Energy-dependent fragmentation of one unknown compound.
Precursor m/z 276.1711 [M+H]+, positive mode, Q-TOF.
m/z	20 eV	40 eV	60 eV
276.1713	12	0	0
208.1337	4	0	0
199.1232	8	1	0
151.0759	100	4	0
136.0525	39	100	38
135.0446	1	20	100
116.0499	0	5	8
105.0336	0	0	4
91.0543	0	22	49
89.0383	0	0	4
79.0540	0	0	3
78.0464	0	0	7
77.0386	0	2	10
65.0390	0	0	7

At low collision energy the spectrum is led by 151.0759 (C9H11O2+); at high energy, 135.0446 (C8H7O2+) takes over.
{"fragments": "151.0759 C9H11O2+, 135.0446 C8H7O2+, 91.0543 C7H7+", "formula": "C15H21N3O2", "smiles": "COc1cccc(CNC(C)Cn2cccn2)c1OC"}
